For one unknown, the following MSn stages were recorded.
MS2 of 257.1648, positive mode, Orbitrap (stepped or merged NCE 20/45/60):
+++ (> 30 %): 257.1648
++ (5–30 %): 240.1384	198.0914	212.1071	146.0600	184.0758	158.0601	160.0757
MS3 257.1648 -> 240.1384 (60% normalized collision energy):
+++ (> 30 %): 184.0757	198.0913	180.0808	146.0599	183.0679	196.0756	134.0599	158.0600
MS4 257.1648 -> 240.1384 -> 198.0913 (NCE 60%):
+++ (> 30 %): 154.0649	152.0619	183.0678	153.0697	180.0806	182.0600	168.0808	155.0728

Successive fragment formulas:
C16H21N2O+ -(H3N)-> C16H18NO+ -(C3H6)-> C13H12NO+
Which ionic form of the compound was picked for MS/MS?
[M+H]+
Write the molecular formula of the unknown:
C16H20N2O
What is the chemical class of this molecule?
Phenanthrolines
SMILES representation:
CC1=CC2Cc3[nH]c(=O)ccc3C3(C1)NCCCC23
Proposed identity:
huperzine b
Usual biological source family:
Lycopodiaceae
